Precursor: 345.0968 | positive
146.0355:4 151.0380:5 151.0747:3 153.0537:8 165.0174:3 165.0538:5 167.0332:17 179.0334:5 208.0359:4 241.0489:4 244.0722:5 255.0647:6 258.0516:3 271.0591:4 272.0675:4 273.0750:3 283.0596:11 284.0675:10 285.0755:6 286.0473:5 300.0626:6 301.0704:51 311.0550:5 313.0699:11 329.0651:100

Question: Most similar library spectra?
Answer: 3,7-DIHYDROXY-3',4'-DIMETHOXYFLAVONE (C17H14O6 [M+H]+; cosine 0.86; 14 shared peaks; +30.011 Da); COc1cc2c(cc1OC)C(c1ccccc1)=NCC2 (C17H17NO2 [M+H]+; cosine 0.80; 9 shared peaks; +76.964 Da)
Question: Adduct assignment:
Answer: [M+H]+
Question: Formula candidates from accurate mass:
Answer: C18H16O7 (-0.2 ppm), C10H18ClFN4O6 (-1.1 ppm), C9H18F2N6O2S2 (-1.6 ppm), C11H18F6O3S (+4.2 ppm), C18H20Cl2F2 (-4.3 ppm); 50 CHNOPSFCl formulas within 5 ppm
Question: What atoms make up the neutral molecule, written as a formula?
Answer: C18H16O7
Question: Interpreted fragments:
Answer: 329.0651 C17H13O7+; 313.0699 C17H13O6+; 301.0704 C16H13O6+; 283.0596 C16H11O5+; 167.0332 C8H7O4+
Question: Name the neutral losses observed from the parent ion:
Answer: CH4O (methanol) to 313.0699
Question: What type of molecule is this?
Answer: Phenylpropanoids and polyketides / Flavonoids
Question: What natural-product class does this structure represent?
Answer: Shikimates and Phenylpropanoids > Flavonoids
Question: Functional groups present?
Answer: phenol; methoxy; benzene ring
Question: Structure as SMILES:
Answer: COc1cc(O)c2c(=O)c(O)c(-c3ccc(OC)c(OC)c3)oc2c1
Question: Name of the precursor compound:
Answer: Quercetin 3',4',7-trimethyl ether
Question: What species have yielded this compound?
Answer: Dasiphora fruticosa
Question: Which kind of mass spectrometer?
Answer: Orbitrap ID-X
Question: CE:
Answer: NCE 60%
